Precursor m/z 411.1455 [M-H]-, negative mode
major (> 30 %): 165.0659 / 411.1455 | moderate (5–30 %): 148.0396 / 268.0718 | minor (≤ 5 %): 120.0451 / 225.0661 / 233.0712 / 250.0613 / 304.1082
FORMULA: C24H20N4O3
SMILES: O=C(CN1C(=O)c2cccnc2Oc2ccccc21)NCCc1c[nH]c2ccccc12
INSTRUMENT: Orbitrap ID-X
COLLISION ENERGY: NCE 20%
